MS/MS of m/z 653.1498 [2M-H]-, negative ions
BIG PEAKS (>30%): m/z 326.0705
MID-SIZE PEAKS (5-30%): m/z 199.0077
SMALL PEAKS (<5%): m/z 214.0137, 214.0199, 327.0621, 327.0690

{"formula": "C14H17NO6S", "fragments": "326.0705 C14H16NO6S-, 199.0077 C8H7O4S-", "rdbe": "7", "groups": "carboxylic acid, sulfonamide, benzene ring", "smiles": "O=C(O)C(CC1CC1)NS(=O)(=O)c1cccc2c1OCCO2", "instrument": "Bruker timsTOF Pro 2", "collision_energy": "40 eV", "ccs": "236.0"}
